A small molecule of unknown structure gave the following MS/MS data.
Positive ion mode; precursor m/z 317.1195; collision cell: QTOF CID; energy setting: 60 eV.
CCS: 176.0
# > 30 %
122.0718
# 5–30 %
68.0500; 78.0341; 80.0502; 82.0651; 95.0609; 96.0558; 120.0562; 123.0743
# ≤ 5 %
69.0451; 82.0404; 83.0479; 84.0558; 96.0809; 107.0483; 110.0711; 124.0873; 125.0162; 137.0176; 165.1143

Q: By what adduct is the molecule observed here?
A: [M+Na]+
Q: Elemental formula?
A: C14H19FN4S
Q: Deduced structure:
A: C(c1cccs1)N1CC(F)CC1CNCc1ncc[nH]1
